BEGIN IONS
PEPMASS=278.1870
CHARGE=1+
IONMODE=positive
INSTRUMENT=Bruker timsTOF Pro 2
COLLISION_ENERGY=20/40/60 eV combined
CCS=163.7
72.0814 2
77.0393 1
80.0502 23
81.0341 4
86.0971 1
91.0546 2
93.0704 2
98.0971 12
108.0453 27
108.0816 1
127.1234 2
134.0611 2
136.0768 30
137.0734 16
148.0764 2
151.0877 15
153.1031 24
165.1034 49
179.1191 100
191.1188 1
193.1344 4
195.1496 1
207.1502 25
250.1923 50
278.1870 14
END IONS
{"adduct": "[M+H]+", "formula": "C15H23N3O2", "groups": "lactam, tertiary amine, pyridine", "smiles": "CCOc1cccc(CN2CCCNC(=O)C2CC)n1"}
